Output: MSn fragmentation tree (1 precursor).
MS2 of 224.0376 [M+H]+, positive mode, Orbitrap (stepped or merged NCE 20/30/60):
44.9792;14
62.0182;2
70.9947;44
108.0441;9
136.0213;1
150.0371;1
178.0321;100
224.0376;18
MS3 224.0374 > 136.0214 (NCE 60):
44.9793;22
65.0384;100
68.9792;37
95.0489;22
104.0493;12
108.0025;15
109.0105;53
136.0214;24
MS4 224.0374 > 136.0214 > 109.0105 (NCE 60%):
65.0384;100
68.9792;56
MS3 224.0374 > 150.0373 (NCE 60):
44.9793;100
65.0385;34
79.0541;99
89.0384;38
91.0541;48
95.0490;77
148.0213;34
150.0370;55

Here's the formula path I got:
C10H10NO3S+ -(C3H4O3)-> C7H6NS+ -(CHN)-> C6H5S+
C10H10NO3S+ -(C2H2O3)-> C8H8NS+
Formula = C10H9NO3S
Name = [2-(5-methyl-2-furyl)-1,3-thiazol-4-yl]acetic acid
Smiles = c1(CC(=O)O)csc(-c2ccc(C)o2)n1
